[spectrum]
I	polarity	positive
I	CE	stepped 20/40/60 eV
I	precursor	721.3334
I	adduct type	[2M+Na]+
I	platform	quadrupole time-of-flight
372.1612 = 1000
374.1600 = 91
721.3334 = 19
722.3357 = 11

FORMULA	C19H27NO3S
PRECURSOR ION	C38H54N2NaO6S2+
